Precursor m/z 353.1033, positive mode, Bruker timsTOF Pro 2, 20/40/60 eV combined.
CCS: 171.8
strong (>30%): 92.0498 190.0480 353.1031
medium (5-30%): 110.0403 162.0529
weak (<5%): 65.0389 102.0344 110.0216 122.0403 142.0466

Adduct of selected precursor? [M+H]+
Formulas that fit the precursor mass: C21H20OS2 (+1.3 ppm), C10H23ClF2N4OS2 (-2.7 ppm), C16H12F4N4O (+3.7 ppm), C12H20N2O8S (+5.6 ppm); 111 CHNOPSFCl formulas within 10 ppm
MolecularFormula: C16H12F4N4O
Calc. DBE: 11
Give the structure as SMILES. c1cnc(OCC(F)(F)F)c(CNc2ncnc3cc(F)ccc23)c1
